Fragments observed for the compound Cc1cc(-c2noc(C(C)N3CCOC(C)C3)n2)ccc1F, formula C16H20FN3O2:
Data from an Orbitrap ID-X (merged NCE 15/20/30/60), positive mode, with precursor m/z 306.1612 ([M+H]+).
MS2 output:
mz,intensity,formula
42.0340,35,C2H4N+
70.0652,94,C4H8N+
84.0809,49,C5H10N+
98.0967,48,C6H12N+
128.1068,999,C7H14NO+
265.0972,63,
306.1603,22,C16H21FN3O2+
